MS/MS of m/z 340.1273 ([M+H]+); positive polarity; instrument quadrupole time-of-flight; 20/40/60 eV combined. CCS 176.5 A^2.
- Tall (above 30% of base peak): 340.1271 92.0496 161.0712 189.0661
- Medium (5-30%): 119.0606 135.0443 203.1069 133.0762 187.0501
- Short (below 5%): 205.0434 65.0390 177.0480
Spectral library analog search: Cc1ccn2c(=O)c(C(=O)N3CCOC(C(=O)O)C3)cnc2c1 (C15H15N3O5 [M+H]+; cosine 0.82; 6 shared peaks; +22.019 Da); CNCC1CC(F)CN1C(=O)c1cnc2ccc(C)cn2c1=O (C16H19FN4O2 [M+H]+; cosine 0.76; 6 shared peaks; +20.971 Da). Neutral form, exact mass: 339.1195. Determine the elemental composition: C16H16F3N3O2. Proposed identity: N-cyclobutyl-7-methyl-4-oxo-N-(2,2,2-trifluoroethyl)-4H-pyrido[1,2-a]pyrimidine-3-carboxamide. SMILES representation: Cc1ccc2ncc(C(=O)N(CC(F)(F)F)C3CCC3)c(=O)n2c1.
